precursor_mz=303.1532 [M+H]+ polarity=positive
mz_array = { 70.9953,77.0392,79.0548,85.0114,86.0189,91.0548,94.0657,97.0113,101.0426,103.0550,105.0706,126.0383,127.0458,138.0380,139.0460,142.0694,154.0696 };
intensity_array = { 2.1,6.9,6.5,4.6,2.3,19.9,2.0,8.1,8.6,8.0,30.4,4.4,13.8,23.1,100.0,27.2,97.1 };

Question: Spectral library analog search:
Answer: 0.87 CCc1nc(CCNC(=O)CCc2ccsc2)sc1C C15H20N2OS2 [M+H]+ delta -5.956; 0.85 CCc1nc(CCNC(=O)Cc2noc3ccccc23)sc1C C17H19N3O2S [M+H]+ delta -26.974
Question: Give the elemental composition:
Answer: C17H22N2OS
Question: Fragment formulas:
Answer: 154.0696 C8H12NS+; 142.0694 C7H12NS+; 139.0460 C7H9NS+; 138.0380 C7H8NS+; 105.0706 C8H9+
Question: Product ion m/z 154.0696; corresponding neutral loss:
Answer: C9H11NO
Question: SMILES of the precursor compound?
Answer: CCc1nc(CCNC(=O)CCc2ccccc2)sc1C
Question: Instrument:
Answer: Bruker timsTOF Pro 2
Question: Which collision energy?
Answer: 60 eV
Question: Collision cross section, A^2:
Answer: 167.6
